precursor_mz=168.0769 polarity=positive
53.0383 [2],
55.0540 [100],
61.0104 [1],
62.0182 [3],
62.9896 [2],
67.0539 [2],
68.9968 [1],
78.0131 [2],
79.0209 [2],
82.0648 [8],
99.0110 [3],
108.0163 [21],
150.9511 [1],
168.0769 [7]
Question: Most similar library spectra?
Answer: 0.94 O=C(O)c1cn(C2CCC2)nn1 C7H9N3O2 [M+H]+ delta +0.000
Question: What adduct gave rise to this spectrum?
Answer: [M+H]+
Question: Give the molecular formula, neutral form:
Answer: C7H9N3O2
Question: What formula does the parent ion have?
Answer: C7H10N3O2+
Question: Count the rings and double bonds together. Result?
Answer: 5
Question: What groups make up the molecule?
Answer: carboxylic acid
Question: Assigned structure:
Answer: O=C(O)c1cn(CC2CC2)nn1
Question: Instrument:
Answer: Orbitrap ID-X
Question: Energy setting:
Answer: NCE 30
